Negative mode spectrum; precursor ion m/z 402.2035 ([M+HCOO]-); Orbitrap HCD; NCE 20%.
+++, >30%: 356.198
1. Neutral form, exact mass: 357.2052
2. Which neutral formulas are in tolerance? C20H27N3O3 (+0.2 ppm), C11H29FN7O3P (-0.2 ppm), C17H28FN3O4 (-3.0 ppm); 21 CHNOPSFCl formulas within 5 ppm
3. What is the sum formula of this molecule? C20H27N3O3
4. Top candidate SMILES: O=C(c1ccc(=O)[nH]c1)N1CCN(C(=O)C2CC2C2CCCCC2)CC1
